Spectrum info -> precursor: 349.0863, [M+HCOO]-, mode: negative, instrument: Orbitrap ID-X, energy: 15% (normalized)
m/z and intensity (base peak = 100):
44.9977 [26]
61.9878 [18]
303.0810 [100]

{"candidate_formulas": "C15H16N2O3S (-0.2 ppm), C9H15F3N2O6 (-0.4 ppm), C7H18ClFN6O2S (-1.2 ppm), C18H12F4 (+1.9 ppm), C9H22Cl2N4OS (-3.4 ppm); 31 CHNOPSFCl formulas within 5 ppm", "formula": "C15H16N2O3S", "neutral_losses": "CH2O2 (formic acid from the adduct) to 303.0810", "smiles": "c1cc(NCc2ccc(C(N)=O)cc2)ccc1S(C)(=O)=O"}
